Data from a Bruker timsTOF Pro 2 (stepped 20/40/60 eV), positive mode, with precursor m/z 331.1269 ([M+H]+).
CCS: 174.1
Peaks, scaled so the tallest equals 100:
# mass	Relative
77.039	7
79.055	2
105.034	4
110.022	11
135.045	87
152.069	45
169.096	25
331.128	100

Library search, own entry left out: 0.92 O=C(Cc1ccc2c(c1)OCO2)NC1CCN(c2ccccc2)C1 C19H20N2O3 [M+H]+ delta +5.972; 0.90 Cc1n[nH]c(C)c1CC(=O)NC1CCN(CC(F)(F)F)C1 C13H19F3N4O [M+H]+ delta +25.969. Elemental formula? C15H17F3N2O3. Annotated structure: O=C(Cc1ccc2c(c1)OCO2)NC1CCN(CC(F)(F)F)C1.
